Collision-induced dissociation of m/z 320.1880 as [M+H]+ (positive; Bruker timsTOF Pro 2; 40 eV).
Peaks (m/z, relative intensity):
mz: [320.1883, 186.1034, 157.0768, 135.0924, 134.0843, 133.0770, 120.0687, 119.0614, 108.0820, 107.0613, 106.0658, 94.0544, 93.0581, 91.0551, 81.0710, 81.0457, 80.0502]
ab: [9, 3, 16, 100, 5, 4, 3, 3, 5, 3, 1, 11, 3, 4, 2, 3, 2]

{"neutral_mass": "319.1797", "precursor_ion": "C19H22N5+", "fragments": "157.0768 C10H9N2+, 135.0924 C8H11N2+, 134.0843 C8H10N2+, 133.0770 C8H9N2+, 94.0544 C5H6N2+", "diagnostic_ions": "91.0551 = benzyl/tropylium", "formula": "C19H21N5", "rdbe": "12", "groups": "tertiary amine, benzene ring, imidazole, pyrazole", "smiles": "c1cnn(-c2ccc(CN3CCc4c(ncn4C4CC4)C3)cc2)c1"}
